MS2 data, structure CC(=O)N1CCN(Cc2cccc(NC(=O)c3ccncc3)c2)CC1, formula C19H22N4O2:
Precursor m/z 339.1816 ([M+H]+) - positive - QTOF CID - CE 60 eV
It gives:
77.0392:49 (C6H5+); 78.0349:40 (C5H4N+); 79.0550:26 (C6H7+); 106.0292:100 (C6H4NO+); 107.0494:9; 132.0451:19 (C8H6NO+); 154.0646:9 (C11H8N+); 155.0741:7 (C11H9N+); 156.0821:11 (C11H10N+); 166.0660:18; 167.0736:57; 182.0599:15 (C12H8NO+); 183.0686:66; 184.0732:35; 210.0795:13 (C13H10N2O+); 211.0875:20 (C13H11N2O+)
CCS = 190.9
